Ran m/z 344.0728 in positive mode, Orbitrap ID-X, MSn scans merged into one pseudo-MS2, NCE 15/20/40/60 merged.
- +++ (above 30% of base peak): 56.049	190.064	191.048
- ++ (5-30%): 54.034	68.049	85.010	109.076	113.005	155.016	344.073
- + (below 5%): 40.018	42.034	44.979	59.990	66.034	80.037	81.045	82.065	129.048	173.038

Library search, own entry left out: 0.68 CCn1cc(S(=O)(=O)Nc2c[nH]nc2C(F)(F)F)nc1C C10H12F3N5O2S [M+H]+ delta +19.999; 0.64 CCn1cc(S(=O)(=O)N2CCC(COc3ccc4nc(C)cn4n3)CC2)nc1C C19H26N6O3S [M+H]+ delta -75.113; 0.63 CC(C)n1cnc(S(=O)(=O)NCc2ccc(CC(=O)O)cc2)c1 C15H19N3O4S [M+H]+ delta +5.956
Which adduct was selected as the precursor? [M+H]+
What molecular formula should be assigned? C13H17N3O4S2
Please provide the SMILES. CCn1cc(S(=O)(=O)NC(CC(=O)O)c2ccsc2)nc1C
